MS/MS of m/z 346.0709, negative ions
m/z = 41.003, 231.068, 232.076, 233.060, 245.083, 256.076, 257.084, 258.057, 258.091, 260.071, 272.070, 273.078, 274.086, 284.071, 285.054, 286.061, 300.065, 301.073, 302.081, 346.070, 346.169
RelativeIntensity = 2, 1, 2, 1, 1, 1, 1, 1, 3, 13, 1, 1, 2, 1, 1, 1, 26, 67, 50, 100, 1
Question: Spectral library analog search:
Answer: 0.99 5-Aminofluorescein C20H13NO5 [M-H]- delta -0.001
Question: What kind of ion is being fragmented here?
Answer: [M-H]-
Question: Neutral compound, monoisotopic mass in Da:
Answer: 347.0794
Question: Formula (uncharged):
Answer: C20H13NO5
Question: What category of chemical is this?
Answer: 1-benzopyrans
Question: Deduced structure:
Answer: Nc1ccc2c(c1)C1(OC2=O)c2ccc(O)cc2Oc2cc(O)ccc21
Question: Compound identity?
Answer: 6-Aminofluorescein
Question: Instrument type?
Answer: Orbitrap ID-X
Question: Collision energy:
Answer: NCE 20/30/60 merged
